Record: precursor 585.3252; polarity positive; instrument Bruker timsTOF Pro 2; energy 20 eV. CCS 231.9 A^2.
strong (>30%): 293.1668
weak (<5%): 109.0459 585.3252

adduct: [2M+H]+
formula: C16H21FN2O2
